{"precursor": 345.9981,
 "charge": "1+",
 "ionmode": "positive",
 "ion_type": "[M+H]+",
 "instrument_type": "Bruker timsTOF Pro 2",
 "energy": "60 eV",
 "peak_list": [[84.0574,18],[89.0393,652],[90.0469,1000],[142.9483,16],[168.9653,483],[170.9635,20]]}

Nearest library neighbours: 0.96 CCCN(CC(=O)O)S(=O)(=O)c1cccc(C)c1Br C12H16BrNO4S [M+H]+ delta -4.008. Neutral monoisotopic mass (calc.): 344.9895. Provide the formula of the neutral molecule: C10H12BrN5O2S. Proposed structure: Cc1c(Br)cccc1S(=O)(=O)NCc1nnn(C)n1.
